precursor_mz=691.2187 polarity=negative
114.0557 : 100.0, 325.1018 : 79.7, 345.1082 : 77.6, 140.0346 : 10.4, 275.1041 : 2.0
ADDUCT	[2M-H]-
FORMULA	C15H17F3N2O4
FRAGMENTS	140.0346 C6H6NO3-, 114.0557 C5H8NO2-
SMILES	COc1ccc(C(NC(=O)NC2CC(C(=O)O)C2)C(F)(F)F)cc1
INSTRUMENT	Bruker timsTOF Pro 2
COLLISION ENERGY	40 eV
CCS	244.4
